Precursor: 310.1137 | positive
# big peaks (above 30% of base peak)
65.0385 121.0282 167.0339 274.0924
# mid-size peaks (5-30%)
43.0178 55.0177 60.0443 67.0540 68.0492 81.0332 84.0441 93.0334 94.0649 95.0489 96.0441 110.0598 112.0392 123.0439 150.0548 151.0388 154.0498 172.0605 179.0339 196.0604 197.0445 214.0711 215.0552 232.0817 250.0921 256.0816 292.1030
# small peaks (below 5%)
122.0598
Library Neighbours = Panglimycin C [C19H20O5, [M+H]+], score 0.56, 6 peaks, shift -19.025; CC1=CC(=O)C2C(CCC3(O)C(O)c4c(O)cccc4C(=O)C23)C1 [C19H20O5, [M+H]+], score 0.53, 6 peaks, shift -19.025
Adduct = [M+H]+
Neutral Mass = 309.1060
Formula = C11H19NO9
Fragments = 292.1030 C11H18NO8+; 274.0924 C11H16NO7+; 167.0339 C8H7O4+
Neutral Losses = H2O (water) to 292.1030, H4O2 (two waters) to 274.0924
Class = Organooxygen compounds / Carbohydrates and carbohydrate conjugates
Np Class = Carbohydrates / Aminosugars and aminoglycosides / Aminosugars
Groups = carboxylic acid, amide, alcohol
Name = N-acetylneuraminic acid
Smiles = OC(=O)C1(O)CC(O)C(NC(C)=O)C(C(O)C(O)CO)O1
Main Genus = Homo
Instrument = Orbitrap ID-X, MSn scans merged into one pseudo-MS2
Collision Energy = merged NCE 15/20/40/60
